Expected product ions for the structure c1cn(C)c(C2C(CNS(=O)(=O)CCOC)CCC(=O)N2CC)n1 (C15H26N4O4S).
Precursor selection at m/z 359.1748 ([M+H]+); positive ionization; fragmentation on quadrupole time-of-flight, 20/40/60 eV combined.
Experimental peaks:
{82.065   54; 83.061   225; 95.061   62; 110.061   37; 110.097   92; 120.068   37; 121.077   148; 126.092   198; 133.077   324; 135.092   129; 138.092   348; 147.092   124; 162.104   58; 163.088   295; 175.087   127; 192.114   40; 208.145   248; 220.145   182; 314.117   315; 359.176   999}
